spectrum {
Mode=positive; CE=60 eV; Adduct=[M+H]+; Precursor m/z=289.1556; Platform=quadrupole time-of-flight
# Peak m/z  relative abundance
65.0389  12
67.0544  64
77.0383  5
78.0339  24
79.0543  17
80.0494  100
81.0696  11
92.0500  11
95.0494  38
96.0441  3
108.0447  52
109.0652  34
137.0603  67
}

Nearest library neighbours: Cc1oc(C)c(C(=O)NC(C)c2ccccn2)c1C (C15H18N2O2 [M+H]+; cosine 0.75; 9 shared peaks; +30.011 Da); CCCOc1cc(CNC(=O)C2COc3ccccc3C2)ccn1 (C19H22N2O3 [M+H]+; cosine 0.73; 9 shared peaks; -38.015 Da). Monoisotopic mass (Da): 288.1474. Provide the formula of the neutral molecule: C16H20N2O3. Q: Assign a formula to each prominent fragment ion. 137.0603 C8H9O2+, 80.0494 C5H6N+, 67.0544 C5H7+. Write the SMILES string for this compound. CCOc1ncccc1CNC(=O)c1c(C)oc(C)c1C.
